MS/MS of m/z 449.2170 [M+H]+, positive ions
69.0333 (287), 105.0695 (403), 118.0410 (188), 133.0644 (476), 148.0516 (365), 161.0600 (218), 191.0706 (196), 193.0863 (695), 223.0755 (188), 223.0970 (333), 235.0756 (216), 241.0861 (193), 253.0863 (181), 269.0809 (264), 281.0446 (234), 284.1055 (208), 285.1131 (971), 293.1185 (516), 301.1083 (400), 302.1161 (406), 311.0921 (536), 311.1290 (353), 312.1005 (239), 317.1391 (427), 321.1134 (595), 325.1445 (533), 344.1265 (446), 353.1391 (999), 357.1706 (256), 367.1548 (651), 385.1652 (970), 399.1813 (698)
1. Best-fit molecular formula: C24H32O8
2. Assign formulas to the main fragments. 399.1813 C23H27O6+, 385.1652 C22H25O6+, 367.1548 C22H23O5+, 353.1391 C21H21O5+, 325.1445 C20H21O4+, 285.1131 C17H17O4+, 193.0863 C11H13O3+, 133.0644 C9H9O+
3. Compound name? Asatone
4. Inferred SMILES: C=CCC1=CC2(OC)C(=O)C(OC)(OC)C1C1C(OC)(OC)C(=O)C(OC)=CC12CC=C
5. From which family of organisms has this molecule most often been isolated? Aristolochiaceae
6. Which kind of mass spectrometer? Orbitrap ID-X
7. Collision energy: NCE 15/20/60 merged
